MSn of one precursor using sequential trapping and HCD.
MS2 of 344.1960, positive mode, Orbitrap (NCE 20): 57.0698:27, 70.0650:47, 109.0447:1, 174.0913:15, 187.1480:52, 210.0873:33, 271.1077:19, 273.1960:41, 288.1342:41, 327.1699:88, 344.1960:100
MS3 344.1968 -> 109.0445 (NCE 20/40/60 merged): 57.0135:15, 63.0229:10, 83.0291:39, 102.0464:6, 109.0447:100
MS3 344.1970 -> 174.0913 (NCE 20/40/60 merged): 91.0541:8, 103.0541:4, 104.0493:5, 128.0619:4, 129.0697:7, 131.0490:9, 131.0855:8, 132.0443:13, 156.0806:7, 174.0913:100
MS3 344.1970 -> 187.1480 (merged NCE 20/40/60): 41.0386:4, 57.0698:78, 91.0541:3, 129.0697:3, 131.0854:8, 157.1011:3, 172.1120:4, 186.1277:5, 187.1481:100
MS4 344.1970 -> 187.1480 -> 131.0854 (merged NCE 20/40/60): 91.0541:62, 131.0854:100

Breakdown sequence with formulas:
C19H26N3O3+ -(C8H14N2O2)-> C11H12NO+
C19H26N3O3+ -(C5H7N3O3)-> C14H19+ -(C4H8)-> C10H11+
Q: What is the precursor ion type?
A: [M+H]+
Q: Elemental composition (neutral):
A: C19H25N3O3
Q: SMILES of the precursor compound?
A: C1(=O)NC(=O)C(CC(=O)N2CCCC2c2ccc(C(C)(C)C)cc2)N1
